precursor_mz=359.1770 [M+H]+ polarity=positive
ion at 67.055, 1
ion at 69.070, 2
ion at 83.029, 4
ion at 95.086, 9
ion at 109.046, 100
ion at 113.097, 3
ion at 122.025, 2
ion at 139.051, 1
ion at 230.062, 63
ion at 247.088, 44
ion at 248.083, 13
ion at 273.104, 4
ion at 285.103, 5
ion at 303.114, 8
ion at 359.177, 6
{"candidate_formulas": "C20H23FN2O3 (+1.3 ppm), C23H22N2O2 (+4.5 ppm), C14H25F3N2O5 (-5.1 ppm); 65 CHNOPSFCl formulas within 10 ppm", "formula": "C20H23FN2O3", "fragments": "303.114 C16H16FN2O3+, 247.088 C13H12FN2O2+, 230.062 C13H9FNO2+, 109.046 C7H6F+, 95.086 C7H11+", "smiles": "c1(F)ccccc1COc1ncccc1C(=O)NC1CCOC(C)(C)C1", "instrument": "Bruker timsTOF Pro 2", "collision_energy": "20/40/60 eV combined", "ccs": "181.5"}
